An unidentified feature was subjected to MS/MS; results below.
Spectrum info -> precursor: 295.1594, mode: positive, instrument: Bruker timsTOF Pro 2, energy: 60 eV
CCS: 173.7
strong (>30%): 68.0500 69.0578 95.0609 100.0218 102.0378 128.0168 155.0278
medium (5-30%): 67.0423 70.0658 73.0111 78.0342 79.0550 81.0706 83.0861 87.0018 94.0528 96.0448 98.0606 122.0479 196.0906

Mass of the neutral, [M+H]+ basis: 295.1594 - 1.0073 = 294.1521 Da
21 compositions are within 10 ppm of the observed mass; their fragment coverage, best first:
C14H22N4OS +2.3 ppm, 100%
C11H23FN4O2S -1.5 ppm, 83%
C12H27N2O2PS -3.3 ppm, 83%
C11H26N4OS2 -9.1 ppm, 55%
On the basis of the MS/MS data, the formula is C14H22N4OS (+2.3 ppm; 6 rings and double bonds).
Annotated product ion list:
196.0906 C9H14N3S+, loss of C5H9NO
98.0606 C5H8NO+, loss of C9H15N3S
96.0448 C5H6NO+, loss of C9H17N3S
95.0609 C5H7N2+, loss of C9H16N2OS
83.0861 C6H11+, loss of C8H12N4OS
78.0342 C5H4N+, loss of C9H19N3OS
69.0578 C4H7N+, loss of C10H16N3OS
68.0500 C4H6N+, loss of C10H17N3OS
67.0423 C4H5N+, loss of C10H18N3OS
These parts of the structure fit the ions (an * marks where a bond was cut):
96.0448 *C(=O)C1CCN(*)C1
83.0861 *C1CCCCC1
69.0578 *C1CCN(*)C1
68.0500 *C1CCN(*)C1
Confirmed: CNC(=O)C1CCN(c2nc(C3CCCCC3)ns2)C1 (C14H22N4OS).
